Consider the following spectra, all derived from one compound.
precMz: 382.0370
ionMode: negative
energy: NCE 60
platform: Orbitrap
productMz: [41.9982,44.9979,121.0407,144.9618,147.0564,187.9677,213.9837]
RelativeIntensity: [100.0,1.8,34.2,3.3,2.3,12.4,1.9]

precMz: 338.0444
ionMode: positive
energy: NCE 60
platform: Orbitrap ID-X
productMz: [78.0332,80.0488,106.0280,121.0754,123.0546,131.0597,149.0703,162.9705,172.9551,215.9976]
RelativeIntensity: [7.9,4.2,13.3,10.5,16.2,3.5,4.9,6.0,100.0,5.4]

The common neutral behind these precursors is 337.0388 from 382.0370 as [M+HCOO]-; 337.0371 from 338.0444 as [M+H]+.
formula: C15H13Cl2N3O2
fragments: from the [M+HCOO]- precursor, 187.9677 C7H4Cl2NO-, 144.9618 C6H3Cl2-, 121.0407 C6H5N2O-, 41.9982 CNO-
smiles: C(=O)(NCCNC(=O)c1ccncc1)c1ccc(Cl)c(Cl)c1
name: N-{2-[(3,4-dichlorobenzoyl)amino]ethyl}isonicotinamide
